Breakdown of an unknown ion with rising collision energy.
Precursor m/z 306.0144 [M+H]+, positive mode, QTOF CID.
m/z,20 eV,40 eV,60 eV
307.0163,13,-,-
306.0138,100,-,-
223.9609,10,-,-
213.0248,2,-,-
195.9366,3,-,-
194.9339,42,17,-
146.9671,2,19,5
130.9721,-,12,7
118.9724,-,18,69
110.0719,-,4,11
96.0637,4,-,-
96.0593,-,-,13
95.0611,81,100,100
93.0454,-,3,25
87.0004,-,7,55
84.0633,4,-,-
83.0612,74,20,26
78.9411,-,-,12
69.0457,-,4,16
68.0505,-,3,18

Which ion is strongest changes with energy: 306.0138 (C10H13ClN3O2S2+) at the low end, 95.0611 (C5H7N2+) at the high end.
Fragments	223.9609 C6H7ClNO2S2+, 194.9339 C5H4ClO2S2+, 130.9721 C5H4ClS+, 118.9724 C4H4ClS+, 110.0719 C5H8N3+, 95.0611 C5H7N2+, 93.0454 C5H5N2+, 83.0612 C4H7N2+
Formula	C10H12ClN3O2S2
Smiles	S(=O)(=O)(NCc1c[nH]nc1C)c1cc(C)c(Cl)s1
Name	5-chloro-4-methyl-N-[(3-methyl-1H-pyrazol-4-yl)methyl]thiophene-2-sulfonamide
